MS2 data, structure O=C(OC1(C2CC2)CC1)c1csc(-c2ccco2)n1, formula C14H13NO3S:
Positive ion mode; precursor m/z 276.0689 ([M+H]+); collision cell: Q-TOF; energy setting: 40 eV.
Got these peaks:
Big peaks, >30%: [79.054 [C6H7+],106.029,177.996 [C8H4NO2S+],77.038 [C6H5+],81.070 [C6H9+]]
Mid-size peaks, 5-30%: [150.001 [C7H4NOS+],91.054]
Small peaks, <5%: [179.991]
